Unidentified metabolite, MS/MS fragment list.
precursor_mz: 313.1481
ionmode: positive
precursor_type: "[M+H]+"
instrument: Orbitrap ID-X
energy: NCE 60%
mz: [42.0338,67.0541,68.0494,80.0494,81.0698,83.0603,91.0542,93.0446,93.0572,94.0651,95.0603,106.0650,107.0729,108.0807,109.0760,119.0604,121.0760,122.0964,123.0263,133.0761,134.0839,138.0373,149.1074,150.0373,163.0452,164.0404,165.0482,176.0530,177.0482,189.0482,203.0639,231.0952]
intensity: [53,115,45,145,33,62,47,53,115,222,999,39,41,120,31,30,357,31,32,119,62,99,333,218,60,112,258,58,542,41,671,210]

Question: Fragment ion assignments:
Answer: 203.0639 C11H11N2S+; 177.0482 C9H9N2S+; 149.1074 C9H13N2+; 121.0760 C7H9N2+; 95.0603 C5H7N2+
Question: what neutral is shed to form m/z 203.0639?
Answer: C6H10N2
Question: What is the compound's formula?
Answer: C17H20N4S
Question: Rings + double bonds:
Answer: 10
Question: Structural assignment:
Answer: Cc1cccc2sc(N3CCCCC3c3cnn(C)c3)nc12
